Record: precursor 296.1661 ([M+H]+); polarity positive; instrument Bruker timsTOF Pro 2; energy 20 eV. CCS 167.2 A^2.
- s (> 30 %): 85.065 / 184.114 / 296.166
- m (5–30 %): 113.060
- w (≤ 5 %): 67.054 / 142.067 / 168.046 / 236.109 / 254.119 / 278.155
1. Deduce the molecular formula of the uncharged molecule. C16H22FNO3
2. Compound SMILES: COc1ccc(N(C(=O)C2CCOCC2)C(C)C)cc1F
3. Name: N-(3-fluoro-4-methoxyphenyl)-N-(propan-2-yl)oxane-4-carboxamide
